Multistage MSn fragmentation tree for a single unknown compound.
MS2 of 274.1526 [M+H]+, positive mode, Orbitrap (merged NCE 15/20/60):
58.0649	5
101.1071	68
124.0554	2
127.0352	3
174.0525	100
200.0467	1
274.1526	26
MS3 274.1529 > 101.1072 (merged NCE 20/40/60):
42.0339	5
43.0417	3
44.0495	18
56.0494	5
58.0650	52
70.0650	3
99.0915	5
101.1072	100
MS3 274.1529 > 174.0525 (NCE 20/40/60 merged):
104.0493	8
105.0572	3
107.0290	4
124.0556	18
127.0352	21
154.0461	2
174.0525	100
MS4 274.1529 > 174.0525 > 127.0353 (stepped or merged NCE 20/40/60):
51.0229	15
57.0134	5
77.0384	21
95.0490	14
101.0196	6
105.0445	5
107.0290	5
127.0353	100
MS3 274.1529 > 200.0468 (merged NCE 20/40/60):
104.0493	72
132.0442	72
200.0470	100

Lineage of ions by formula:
C13H19F3N3+ -(C8H6F3N)-> C5H13N2+
C13H19F3N3+ -(C5H12N2)-> C8H7F3N+ -(CH2FN)-> C7H5F2+
Formula	C13H18F3N3
Smiles	CN1CCN(Cc2ccc(N)cc2C(F)(F)F)CC1
